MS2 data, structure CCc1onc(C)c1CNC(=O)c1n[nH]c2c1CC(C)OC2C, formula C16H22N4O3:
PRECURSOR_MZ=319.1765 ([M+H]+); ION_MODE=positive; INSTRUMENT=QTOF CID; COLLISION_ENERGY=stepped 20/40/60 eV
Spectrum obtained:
| m/z | rel. int. |
|---|---|
| 68.0500 | 2 |
| 77.0390 | 3 |
| 80.0499 | 5 |
| 81.0575 | 4 |
| 96.0812 | 3 |
| 112.0765 | 6 |
| 124.0764 | 53 |
| 135.0562 | 39 |
| 178.0982 | 2 |
| 179.0824 | 100 |
| 196.1088 | 12 |
| 197.0927 | 2 |
| 202.0985 | 3 |
| 208.1089 | 16 |
| 319.1769 | 15 |
